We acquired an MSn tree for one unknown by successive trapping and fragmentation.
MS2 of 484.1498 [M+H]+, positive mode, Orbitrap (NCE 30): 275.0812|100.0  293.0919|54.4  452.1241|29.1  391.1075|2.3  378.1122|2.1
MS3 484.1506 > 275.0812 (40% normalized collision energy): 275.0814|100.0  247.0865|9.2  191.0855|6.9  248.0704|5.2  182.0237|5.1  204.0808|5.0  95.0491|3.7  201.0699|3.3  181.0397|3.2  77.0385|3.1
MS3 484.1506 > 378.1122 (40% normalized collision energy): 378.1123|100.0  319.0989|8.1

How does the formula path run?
C27H22N3O6+ -(C10H11NO4)-> C17H11N2O2+
Suggest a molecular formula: C27H21N3O6. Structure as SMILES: c1cccc(-c2n[nH]c(=O)c(C(=O)Nc3cc(C(=O)OC)ccc3C(=O)OC)c2-c2ccccc2)c1.
